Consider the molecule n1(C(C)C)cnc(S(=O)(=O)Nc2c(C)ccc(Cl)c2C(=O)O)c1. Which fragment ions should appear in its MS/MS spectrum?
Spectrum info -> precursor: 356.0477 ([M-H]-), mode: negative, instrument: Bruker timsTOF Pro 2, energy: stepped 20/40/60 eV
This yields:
Intense: 312.0587 [C13H15ClN3O2S-]. Moderate: 109.0768 [C6H9N2-] 173.0390 [C6H9N2O2S-]. Faint: 108.0691 [C6H8N2-].
Collision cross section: 172.3
